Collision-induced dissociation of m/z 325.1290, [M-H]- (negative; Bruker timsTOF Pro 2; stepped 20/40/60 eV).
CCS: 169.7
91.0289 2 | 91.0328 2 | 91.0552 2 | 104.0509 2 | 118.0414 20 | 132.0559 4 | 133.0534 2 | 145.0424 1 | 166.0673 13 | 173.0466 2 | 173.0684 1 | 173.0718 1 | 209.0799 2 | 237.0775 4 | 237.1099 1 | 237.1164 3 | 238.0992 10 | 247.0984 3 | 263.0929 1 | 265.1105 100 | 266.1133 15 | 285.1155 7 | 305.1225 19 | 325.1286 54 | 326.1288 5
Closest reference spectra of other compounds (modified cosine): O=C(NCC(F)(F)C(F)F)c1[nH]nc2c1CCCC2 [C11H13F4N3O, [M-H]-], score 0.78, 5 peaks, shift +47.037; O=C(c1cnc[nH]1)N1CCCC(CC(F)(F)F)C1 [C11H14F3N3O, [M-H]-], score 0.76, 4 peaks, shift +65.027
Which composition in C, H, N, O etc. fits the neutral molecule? C15H17F3N4O
Parent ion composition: C15H16F3N4O-
SMILES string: O=C(NCc1nnc2ccccn12)C1CCCCC1C(F)(F)F
Common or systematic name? N-({[1,2,4]triazolo[4,3-a]pyridin-3-yl}methyl)-2-(trifluoromethyl)cyclohexane-1-carboxamide
